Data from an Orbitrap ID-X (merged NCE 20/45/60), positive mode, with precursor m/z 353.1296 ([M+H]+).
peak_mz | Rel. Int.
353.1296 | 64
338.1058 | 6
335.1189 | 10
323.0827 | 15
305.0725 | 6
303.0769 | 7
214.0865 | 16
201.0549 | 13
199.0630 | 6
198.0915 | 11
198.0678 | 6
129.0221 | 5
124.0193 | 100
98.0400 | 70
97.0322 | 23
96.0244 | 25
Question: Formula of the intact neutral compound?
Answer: C20H17FN2O3
Question: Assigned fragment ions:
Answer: 124.0193 C6H3FNO+, 98.0400 C5H5FN+, 96.0244 C5H3FN+
Question: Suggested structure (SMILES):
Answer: COc1ccc(OC)c(-c2ccc(NC(=O)c3ccncc3F)cc2)c1
Question: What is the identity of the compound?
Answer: Synta66
